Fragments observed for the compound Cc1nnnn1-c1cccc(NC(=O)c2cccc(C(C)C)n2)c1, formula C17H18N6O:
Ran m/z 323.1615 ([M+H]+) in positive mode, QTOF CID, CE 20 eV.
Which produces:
323.162 [237] "C17H19N6O+"
295.156 [215]
280.145 [212]
278.140 [207]
277.146 [703]
254.130 [60]
236.119 [44]
148.076 [114] "C9H10NO+"
138.092 [53]
120.082 [999] "C8H10N+"
93.070 [151]
91.055 [21] "C7H7+"
Collision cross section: 187.9
